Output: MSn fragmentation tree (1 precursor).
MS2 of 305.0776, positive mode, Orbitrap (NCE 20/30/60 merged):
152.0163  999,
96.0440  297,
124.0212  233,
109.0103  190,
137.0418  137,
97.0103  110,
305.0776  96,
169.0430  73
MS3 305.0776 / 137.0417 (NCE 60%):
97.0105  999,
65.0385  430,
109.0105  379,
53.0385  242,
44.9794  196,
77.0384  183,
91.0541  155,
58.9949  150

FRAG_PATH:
C15H17N2OS2+, minus C7H8N2OS gives C8H9S+
Which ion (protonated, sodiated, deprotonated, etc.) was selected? [M+H]+. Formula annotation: C15H16N2OS2. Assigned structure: CSc1ncccc1C(=O)NCC1(c2ccsc2)CC1. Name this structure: 2-(methylsulfanyl)-N-{[1-(thiophen-3-yl)cyclopropyl]methyl}pyridine-3-carboxamide.
